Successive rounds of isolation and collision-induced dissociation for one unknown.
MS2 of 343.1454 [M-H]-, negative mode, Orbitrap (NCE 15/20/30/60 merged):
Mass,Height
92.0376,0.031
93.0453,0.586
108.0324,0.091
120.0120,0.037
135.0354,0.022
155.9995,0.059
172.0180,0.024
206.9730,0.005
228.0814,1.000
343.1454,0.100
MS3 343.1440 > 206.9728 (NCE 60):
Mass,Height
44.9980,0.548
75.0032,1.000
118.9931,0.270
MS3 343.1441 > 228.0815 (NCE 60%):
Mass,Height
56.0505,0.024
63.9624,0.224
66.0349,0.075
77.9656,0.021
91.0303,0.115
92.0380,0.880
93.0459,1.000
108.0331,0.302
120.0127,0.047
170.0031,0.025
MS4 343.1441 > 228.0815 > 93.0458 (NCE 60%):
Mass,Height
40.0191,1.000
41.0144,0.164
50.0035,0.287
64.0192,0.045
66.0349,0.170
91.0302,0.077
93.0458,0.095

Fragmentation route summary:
C14H23N4O4S- -(C5H9NO2)-> C9H14N3O2S- -(C4H9NO2S)-> C5H5N2-
1. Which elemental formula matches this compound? C14H24N4O4S
2. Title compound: 1-[5-(tert-butylsulfamoyl)pyridin-2-yl]-3-[(2R)-1-hydroxybutan-2-yl]urea
3. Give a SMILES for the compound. CCC(CO)NC(=O)Nc1ccc(S(=O)(=O)NC(C)(C)C)cn1
